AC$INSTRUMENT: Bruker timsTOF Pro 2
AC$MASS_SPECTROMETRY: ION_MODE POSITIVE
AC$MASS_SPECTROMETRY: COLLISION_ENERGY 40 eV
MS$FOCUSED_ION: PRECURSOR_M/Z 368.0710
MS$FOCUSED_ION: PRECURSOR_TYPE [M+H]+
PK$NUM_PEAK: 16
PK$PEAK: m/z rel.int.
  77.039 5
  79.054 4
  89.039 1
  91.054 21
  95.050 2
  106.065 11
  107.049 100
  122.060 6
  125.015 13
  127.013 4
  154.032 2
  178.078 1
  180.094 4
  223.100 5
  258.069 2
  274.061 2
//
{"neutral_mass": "367.0645", "precursor_ion": "C17H19ClNO4S+", "fragments": "125.015 C7H6Cl+; 106.065 C7H8N+; 91.054 C7H7+", "diagnostic_ions": "125.015 = chlorobenzyl; 91.054 = benzyl/tropylium; 77.039 = phenyl", "formula": "C17H18ClNO4S", "rdbe": "9", "groups": "amide; alcohol; benzene ring; aryl chloride", "smiles": "c1cccc(CC(=O)NCc2ccc(S(=O)(=O)CCO)cc2)c1Cl"}
